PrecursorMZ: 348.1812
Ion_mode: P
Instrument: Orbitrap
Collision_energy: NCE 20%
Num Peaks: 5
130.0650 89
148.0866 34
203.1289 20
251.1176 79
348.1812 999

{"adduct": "[M+H]+", "neutral_mass": "347.1746", "candidate_formulas": "C12H22F5N5O (-1.5 ppm), C19H25NO5 (+1.9 ppm), C20H21N5O (-2.0 ppm), C17H27F2NO2S (+2.5 ppm), C13H27F2NO7 (-4.7 ppm); 21 CHNOPSFCl formulas within 5 ppm", "formula": "C20H21N5O", "groups": "amide; benzene ring; indole; pyrazole; pyrimidine", "smiles": "Cc1cc2ncc(CCCNC(=O)Cn3ccc4ccccc43)cn2n1"}
